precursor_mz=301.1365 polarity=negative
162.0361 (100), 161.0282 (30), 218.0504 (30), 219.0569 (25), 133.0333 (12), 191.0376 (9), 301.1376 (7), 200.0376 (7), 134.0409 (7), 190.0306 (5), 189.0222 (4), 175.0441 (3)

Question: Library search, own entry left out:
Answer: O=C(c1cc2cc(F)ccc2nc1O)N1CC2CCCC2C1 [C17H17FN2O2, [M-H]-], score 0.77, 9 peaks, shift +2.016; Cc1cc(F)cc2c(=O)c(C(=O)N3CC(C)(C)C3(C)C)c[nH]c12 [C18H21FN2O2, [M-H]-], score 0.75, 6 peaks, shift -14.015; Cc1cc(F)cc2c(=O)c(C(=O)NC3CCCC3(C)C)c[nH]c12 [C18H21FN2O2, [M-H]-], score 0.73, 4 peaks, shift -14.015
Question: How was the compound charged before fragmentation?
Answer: [M-H]-
Question: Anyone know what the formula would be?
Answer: C17H19FN2O2
Question: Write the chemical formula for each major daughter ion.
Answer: 218.0504 C11H7FN2O2-; 162.0361 C9H5FNO-; 161.0282 C9H4FNO-
Question: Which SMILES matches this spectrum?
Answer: CN(C(=O)c1cc2cc(F)ccc2nc1O)C1(C)CCCC1
Question: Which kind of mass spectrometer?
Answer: Bruker timsTOF Pro 2
Question: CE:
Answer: 40 eV
Question: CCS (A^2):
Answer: 173.1
